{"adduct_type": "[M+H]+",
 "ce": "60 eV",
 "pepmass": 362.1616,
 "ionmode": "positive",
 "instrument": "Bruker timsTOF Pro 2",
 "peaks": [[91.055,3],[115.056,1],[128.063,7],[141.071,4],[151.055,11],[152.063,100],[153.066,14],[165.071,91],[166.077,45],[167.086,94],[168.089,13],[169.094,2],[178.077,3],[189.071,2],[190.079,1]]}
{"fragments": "167.086 C13H11+, 165.071 C13H9+, 91.055 C7H7+", "diagnostic_ions": "91.055 = benzyl/tropylium", "formula": "C20H19N5O2", "name": "1-[1-(2,2-diphenylacetyl)azetidin-3-yl]-1H-1,2,3-triazole-4-carboxamide", "smiles": "NC(=O)c1cn(C2CN(C(=O)C(c3ccccc3)c3ccccc3)C2)nn1"}
